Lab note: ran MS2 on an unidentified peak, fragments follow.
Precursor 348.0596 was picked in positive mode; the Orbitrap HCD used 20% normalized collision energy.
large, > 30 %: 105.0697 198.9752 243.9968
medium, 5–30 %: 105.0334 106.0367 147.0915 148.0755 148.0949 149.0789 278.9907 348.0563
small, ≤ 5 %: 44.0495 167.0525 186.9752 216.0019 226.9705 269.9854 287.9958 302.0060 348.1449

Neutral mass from [M+H]+: 348.0596 - 1.0073 = 347.0523 Da.
The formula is C17H18BrNO2 (+0.7 ppm, RDBE 9).
Sub-formulas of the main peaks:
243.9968 C9H11BrNO2+, loss of C8H8
198.9752 C8H8BrO+, loss of C9H11NO
148.0755 C9H10NO+, loss of C8H9BrO
105.0697 C8H9+, loss of C9H10BrNO2
105.0334 C7H5O+, loss of C10H14BrNO
44.0495 C2H6N+, loss of C15H13BrO2
Structure: c1ccccc1C(C)NC(=O)COc1ccc(C)cc1Br (C17H18BrNO2).
